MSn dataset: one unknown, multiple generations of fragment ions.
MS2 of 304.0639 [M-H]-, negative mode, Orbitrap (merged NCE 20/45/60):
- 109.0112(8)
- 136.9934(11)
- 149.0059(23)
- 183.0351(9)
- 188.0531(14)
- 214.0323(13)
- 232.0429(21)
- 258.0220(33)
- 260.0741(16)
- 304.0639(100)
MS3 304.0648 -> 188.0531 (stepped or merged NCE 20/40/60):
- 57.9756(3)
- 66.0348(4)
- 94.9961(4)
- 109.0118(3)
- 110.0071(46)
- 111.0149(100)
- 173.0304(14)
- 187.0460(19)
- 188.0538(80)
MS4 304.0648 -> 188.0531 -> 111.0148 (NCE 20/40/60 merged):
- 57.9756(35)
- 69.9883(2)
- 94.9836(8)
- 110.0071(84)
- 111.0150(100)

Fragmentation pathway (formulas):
C15H14NO4S- -(C4H4O4)-> C11H10NS- -(C6H5)-> C5H5NS-
Question: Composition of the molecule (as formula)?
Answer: C15H15NO4S
Question: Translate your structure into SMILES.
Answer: CCOC(=O)c1c(C)[nH]c(=O)c(Sc2ccccc2)c1O
